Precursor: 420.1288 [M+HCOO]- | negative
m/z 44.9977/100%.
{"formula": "C18H16F3N5O", "precursor_ion": "C19H17F3N5O3-", "rdbe": "12", "name": "1-{[1,2,4]TRIAZOLO[4,3-A]PYRIDIN-3-YL}-4-[4-(TRIFLUOROMETHYL)BENZOYL]PIPERAZINE", "smiles": "O=C(c1ccc(C(F)(F)F)cc1)N1CCN(c2nnc3ccccn23)CC1", "instrument": "Orbitrap ID-X", "collision_energy": "NCE 20%"}
